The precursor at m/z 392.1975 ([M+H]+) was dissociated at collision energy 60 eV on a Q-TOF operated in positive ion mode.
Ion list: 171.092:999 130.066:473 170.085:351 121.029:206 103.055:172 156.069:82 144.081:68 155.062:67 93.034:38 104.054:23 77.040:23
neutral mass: 391.1896
formula: C23H25N3O3
precursor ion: C23H26N3O3+
diagnostic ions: 77.040 = phenyl
groups: amide, benzene ring, imidazole
smiles: c1ccccc1C(NC(=O)c1ccc(OCC2CCCO2)cc1)c1nccn1C
